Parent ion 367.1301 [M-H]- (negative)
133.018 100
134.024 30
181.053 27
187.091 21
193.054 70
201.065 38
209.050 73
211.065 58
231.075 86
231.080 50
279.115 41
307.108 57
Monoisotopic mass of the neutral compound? 368.1372
Which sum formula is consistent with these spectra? C20H20N2O5
Major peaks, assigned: 307.108 C18H15N2O3-; 231.075 C12H11N2O3-; 211.065 C13H9NO2-; 209.050 C13H7NO2-; 193.054 C13H7NO-
Structure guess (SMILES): COc1ccc(C(=O)N2CCCC2)cc1NC(=O)c1cccc(C(=O)O)c1
Putative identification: 3-{[2-methoxy-5-(pyrrolidine-1-carbonyl)phenyl]carbamoyl}benzoic acid
MS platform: Bruker timsTOF Pro 2
Collision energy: 60 eV
Collision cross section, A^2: 206.4
